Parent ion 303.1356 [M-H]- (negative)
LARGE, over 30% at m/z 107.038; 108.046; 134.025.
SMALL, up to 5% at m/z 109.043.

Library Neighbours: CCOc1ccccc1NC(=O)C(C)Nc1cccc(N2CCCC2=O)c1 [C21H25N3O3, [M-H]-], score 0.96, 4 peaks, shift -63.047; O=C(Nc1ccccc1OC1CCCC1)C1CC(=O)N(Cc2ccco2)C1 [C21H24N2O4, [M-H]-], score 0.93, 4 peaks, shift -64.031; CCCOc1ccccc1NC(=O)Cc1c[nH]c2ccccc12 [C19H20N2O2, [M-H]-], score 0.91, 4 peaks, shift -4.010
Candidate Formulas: C16H20N2O4 (+1.9 ppm), C14H25FN2S2 (-4.7 ppm), C10H21N6O3P (+5.3 ppm), C14H17FN6O (-6.3 ppm), C17H21FN2S (+6.3 ppm); 29 CHNOPSFCl formulas within 10 ppm
Formula: C16H20N2O4
Fragments: 134.025 C7H4NO2-; 108.046 C6H6NO-; 107.038 C6H5NO-
Groups: amide, lactam, benzene ring
Smiles: O=C1CC(C(=O)Nc2ccccc2OC2CCOC2)CCN1
Instrument: Bruker timsTOF Pro 2
Collision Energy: 60 eV
Ccs: 172.8
